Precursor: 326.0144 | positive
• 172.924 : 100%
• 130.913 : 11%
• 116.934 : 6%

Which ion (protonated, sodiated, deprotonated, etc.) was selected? [M+H]+. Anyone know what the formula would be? C12H12BrN3O3. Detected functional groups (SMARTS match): amide, pyrrolidine, furan, aryl bromide. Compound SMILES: Cc1noc(C2CCN(C(=O)c3ccoc3Br)C2)n1. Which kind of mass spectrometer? Bruker timsTOF Pro 2. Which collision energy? 40 eV. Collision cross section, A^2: 159.4.
